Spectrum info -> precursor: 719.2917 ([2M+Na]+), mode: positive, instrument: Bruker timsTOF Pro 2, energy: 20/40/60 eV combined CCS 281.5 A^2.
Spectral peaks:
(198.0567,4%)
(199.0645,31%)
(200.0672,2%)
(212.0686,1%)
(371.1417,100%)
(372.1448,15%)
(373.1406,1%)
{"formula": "C18H24N2O3S", "fragments": "198.0567 C7H13NNaO2S+", "smiles": "CCC(CC)NC(=O)CS(=O)Cc1coc(-c2ccc(C)cc2)n1"}
